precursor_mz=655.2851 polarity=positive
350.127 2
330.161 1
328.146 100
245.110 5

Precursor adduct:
[2M+H]+
Elemental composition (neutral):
C18H18FN3O2
Assigned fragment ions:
328.146 C18H19FN3O2+
Instrument:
Bruker timsTOF Pro 2
Collision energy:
20 eV
Collision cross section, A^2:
249.8
